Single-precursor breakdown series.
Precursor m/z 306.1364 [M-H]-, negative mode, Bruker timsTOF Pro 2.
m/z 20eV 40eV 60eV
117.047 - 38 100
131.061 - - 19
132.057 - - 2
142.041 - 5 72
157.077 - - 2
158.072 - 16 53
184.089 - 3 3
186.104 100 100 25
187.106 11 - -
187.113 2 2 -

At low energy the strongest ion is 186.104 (C11H12N3-), but at high energy 117.047 (C7H5N2-) outgrows it.
Annotate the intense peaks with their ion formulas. 186.104 C11H12N3-; 158.072 C9H8N3-; 142.041 C8H4N3-; 131.061 C8H7N2-; 117.047 C7H5N2-. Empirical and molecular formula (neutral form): C17H17N5O. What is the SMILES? c12ccccc1[nH]c(C1CCCN1C(=O)Nc1ccncc1)n2.
